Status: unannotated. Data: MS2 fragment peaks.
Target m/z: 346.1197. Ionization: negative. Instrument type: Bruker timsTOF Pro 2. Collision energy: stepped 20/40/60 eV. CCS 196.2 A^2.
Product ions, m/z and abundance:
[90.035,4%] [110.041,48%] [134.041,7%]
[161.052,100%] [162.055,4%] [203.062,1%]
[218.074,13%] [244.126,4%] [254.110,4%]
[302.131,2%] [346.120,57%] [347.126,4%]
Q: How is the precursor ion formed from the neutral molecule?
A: [M-H]-
Q: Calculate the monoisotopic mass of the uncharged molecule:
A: 347.1281
Q: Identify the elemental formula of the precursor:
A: C17H17FN3O4-
Q: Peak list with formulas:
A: 254.110 C15H13FN3-; 244.126 C14H15FN3-; 218.074 C11H9FN3O-; 161.052 C9H6FN2-; 90.035 C6H4N-
Q: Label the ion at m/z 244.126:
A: C14H15FN3-
Q: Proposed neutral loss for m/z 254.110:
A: C2H4O4
Q: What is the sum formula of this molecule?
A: C17H18FN3O4
Q: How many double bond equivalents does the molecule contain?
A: 10
Q: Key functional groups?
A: carboxylic acid, amide, benzene ring, pyrazole, aryl fluoride
Q: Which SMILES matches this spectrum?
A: O=C(O)CN(C(=O)c1ccn(-c2cccc(F)c2)n1)C1CCOCC1
